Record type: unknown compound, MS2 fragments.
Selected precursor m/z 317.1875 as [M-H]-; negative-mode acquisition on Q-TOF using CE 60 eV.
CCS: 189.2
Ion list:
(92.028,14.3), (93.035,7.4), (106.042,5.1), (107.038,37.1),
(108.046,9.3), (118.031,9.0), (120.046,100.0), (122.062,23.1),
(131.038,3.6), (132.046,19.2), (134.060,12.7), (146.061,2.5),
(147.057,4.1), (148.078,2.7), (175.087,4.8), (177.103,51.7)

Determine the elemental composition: C18H26N2O3
In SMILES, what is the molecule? O=C(C(O)C1CCCCC1)N1CCN(c2cccc(O)c2)CC1
Common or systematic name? 2-cyclohexyl-2-hydroxy-1-[4-(3-hydroxyphenyl)piperazin-1-yl]ethan-1-one
